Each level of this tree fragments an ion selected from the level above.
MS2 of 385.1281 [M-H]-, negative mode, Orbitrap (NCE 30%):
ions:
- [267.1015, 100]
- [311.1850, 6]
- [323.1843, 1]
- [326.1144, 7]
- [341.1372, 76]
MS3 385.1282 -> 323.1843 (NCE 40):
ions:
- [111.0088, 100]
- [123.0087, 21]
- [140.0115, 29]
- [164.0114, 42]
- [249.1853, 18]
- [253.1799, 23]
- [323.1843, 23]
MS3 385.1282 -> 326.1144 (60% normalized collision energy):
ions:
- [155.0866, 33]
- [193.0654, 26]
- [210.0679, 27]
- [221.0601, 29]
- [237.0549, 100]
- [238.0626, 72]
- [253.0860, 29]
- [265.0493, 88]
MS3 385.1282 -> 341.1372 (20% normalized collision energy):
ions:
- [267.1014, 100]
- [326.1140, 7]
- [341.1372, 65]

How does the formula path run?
C21H21O7- -(C2H3O2)-> C19H18O5-
C21H21O7- -(CO2)-> C20H21O5-
FORMULA: C21H22O7
CLASS: Oxasteroids and derivatives
SMILES: COCC1OC(=O)c2coc3c2C1(C)C1=C(C3=O)C2CCC(=O)C2(C)CC1O
